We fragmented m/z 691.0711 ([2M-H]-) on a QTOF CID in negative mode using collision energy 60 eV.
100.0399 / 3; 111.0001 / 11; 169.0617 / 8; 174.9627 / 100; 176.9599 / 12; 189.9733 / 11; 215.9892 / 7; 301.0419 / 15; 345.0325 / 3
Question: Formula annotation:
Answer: C13H15ClN2O5S
Question: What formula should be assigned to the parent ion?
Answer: C26H29Cl2N4O10S2-
Question: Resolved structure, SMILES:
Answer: CC(NS(=O)(=O)c1ccc(Cl)cc1)C(=O)NC1(C(=O)O)CC1
